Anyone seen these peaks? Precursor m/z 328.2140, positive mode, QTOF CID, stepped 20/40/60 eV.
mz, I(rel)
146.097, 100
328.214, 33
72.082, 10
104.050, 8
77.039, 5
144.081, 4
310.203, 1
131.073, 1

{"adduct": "[M+H]+", "formula": "C18H25N5O", "smiles": "CN(C)CCn1ccc(NC(=O)C2CCCN2c2ccccc2)n1"}
